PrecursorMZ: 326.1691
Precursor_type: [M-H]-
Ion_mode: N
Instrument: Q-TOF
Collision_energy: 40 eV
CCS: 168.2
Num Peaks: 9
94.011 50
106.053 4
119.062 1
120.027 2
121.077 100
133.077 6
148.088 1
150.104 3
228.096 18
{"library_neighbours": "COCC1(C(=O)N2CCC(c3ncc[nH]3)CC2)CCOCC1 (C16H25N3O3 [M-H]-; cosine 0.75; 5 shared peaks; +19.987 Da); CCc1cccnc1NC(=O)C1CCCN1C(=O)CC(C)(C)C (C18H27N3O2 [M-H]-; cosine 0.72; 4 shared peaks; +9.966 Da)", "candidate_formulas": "C11H29N5O2S2 (+0.3 ppm), C16H23F2N3O2 (+1.7 ppm), C13H24F3N3O3 (-1.8 ppm), C10H25N5O7 (+3.0 ppm), C14H28F2NO3P (-3.4 ppm); 29 CHNOPSFCl formulas within 10 ppm", "formula": "C16H23F2N3O2", "fragments": "228.096 C10H12F2N3O-; 133.077 C8H9N2-; 121.077 C7H9N2-; 106.053 C6H6N2-; 94.011 C2H2F2NO-", "groups": "amide, alcohol, piperidine, pyrazole", "smiles": "C1CCCC(O)(C(F)(F)C(=O)N2CCC(c3ccn[nH]3)CC2)C1", "name": "2,2-difluoro-2-(1-hydroxycyclohexyl)-1-[4-(1H-pyrazol-5-yl)piperidin-1-yl]ethan-1-one"}
